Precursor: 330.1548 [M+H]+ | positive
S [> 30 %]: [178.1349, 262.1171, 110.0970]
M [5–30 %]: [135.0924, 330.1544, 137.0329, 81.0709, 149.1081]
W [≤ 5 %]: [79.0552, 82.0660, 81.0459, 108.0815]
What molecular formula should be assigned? C14H18F3N5O. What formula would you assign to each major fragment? 262.1171 C11H15F3N3O+, 137.0329 C4H4F3N2+, 110.0970 C7H12N+, 82.0660 C5H8N+, 81.0709 C6H9+. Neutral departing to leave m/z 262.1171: C3H4N2. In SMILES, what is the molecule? FC(F)(F)Cc1noc(CN2CCC(Cn3cccn3)CC2)n1. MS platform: Bruker timsTOF Pro 2. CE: stepped 20/40/60 eV. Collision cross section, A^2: 167.4.
